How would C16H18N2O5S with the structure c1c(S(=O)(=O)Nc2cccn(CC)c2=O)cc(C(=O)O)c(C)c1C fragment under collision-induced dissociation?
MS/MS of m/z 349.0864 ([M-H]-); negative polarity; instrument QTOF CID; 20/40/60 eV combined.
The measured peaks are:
high (>30%): 108.033 [C5H4N2O-] / 137.072 [C7H9N2O-] / 169.033 [C8H9O2S-] / 305.097 [C15H17N2O3S-] / 349.088 [C16H17N2O5S-]
mid (5-30%): 201.035 / 241.135 / 277.067 [C13H13N2O3S-]
Collision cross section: 172.7
